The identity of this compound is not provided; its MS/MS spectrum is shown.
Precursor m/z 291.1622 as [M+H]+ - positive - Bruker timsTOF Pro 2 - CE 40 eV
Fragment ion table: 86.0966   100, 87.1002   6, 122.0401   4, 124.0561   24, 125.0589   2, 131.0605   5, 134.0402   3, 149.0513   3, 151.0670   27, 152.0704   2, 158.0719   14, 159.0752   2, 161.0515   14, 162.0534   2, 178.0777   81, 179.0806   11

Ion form [M+H]+; neutral M computed as 291.1622 - 1.0073 = 290.1549.
Got 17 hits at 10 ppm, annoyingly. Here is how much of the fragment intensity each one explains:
C15H19FN4O +2.2 ppm, 94%
C18H18N4 +6.1 ppm, 67%
C8H16F2N10 +7.5 ppm, 88%
C10H22N6O2S +8.4 ppm, 87%
The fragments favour C15H19FN4O (+2.2 ppm; RDBE 8).
Top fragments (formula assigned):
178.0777 C9H9FN3+, loss of C6H11NO
161.0515 C9H6FN2+, loss of C6H14N2O
86.0966 C5H12N+, loss of C10H8FN3O
Fragment-to-structure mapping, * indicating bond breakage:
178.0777 *Nc1cnn(-c2ccccc2F)c1
161.0515 *c1cnn(-c2ccccc2F)c1
86.0966 *CN(C)C(C)C
Structure: CC(C)N(C)CC(=O)Nc1cnn(-c2ccccc2F)c1 (C15H19FN4O).
